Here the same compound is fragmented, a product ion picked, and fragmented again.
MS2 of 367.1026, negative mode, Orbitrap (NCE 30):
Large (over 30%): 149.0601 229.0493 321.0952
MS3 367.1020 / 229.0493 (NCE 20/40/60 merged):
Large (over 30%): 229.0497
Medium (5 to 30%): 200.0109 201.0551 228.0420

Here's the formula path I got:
C17H19O9-, minus C4H10O5 gives C13H9O4-
{"adduct": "[M+HCOO]-", "formula": "C16H18O7", "smiles": "CC1OC(CCO)CC2(O)C(=O)c3cccc(O)c3C(=O)C12O"}
